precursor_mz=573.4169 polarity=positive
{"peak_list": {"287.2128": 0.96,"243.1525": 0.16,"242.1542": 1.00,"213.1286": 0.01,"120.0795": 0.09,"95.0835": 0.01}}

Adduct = [2M+H]+
Neutral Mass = 286.2045
Formula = C18H26N2O
Fragments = 287.2128 C18H27N2O+; 242.1542 C16H20NO+; 120.0795 C8H10N+
Smiles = CN(C)Cc1ccc(CNC(=O)C2CCC3CC3C2)cc1
Instrument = Bruker timsTOF Pro 2
Collision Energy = 40 eV
Ccs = 248.1
